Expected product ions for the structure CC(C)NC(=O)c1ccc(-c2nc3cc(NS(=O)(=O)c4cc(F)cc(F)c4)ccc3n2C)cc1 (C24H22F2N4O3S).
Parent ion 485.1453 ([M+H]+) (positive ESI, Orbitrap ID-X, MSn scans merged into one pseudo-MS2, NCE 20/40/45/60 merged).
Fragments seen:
mz,intensity,formula
78.034,10,
104.049,9,C7H6N+
154.065,10,
179.060,12,
180.068,11,
181.076,16,
207.079,49,
208.087,54,
251.093,51,
266.116,71,
293.139,100,C17H17N4O+
308.163,89,
